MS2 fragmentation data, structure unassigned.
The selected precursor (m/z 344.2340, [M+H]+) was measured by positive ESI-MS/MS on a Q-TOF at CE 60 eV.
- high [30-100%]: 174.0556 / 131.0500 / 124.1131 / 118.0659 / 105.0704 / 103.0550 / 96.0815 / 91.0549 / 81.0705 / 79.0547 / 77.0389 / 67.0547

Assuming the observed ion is [M+H]+, M is 344.2340 - 1.0073 = 343.2267 Da.
Of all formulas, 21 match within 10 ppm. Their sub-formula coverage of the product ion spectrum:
C13H29N9S +0.2 ppm, 91%
C20H29N3O2 +2.2 ppm, 100%
C13H26FN9O +6.7 ppm, 91%
Looks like C20H29N3O2 is the answer: fragments fit, +2.2 ppm, RDBE 8.
Top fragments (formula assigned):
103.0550 C8H7+, loss of C12H23N3O2
96.0815 C6H10N+, loss of C14H20N2O2
81.0705 C6H9+, loss of C14H21N3O2
79.0547 C6H7+, loss of C14H23N3O2
67.0547 C5H7+, loss of C15H23N3O2
Conclusion: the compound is CN(C)C(=O)c1cccc(CCNC(=O)N2CCCC2C2CCC2)c1, formula C20H29N3O2.
